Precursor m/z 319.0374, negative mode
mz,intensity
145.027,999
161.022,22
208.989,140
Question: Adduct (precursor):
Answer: [M-H]-
Question: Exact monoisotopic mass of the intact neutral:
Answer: 320.0442
Question: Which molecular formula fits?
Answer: C12H11F3N2O3S
Question: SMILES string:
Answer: Cc1noc(C)c1NS(=O)(=O)c1cccc(C(F)(F)F)c1
Question: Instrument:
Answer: Bruker timsTOF Pro 2
Question: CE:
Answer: 40 eV
Question: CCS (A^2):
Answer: 159.8
